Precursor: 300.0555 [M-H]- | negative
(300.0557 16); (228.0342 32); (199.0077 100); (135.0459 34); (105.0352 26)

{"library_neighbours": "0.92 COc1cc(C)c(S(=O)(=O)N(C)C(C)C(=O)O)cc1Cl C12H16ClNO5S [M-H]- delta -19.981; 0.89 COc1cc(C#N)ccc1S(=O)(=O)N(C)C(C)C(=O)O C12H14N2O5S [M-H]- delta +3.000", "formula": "C12H15NO6S", "fragments": "228.0342 C9H10NO4S-; 199.0077 C8H7O4S-; 135.0459 C8H7O2-; 105.0352 C7H5O-", "name": "2-(N-methyl-6-methyl-1,3-dioxaindane-5-sulfonamido)propanoic acid", "smiles": "Cc1cc2c(cc1S(=O)(=O)N(C)C(C)C(=O)O)OCO2", "instrument": "Bruker timsTOF Pro 2", "collision_energy": "stepped 20/40/60 eV", "ccs": "165.8"}
